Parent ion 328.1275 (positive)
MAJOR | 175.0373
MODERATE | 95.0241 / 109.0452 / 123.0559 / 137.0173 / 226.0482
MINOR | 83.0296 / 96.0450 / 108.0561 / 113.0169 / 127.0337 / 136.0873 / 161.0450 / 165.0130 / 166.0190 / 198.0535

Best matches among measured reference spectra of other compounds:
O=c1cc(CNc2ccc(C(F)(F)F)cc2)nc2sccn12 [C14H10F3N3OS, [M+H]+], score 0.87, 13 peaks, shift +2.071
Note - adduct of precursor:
[M+H]+
What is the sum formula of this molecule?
C15H16F3N3O2
Which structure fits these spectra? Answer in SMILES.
CCn1cc(C(=O)N(C)Cc2cccc(OC(F)(F)F)c2)cn1
Which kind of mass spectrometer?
Bruker timsTOF Pro 2
Which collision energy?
40 eV
CCS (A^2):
172.4
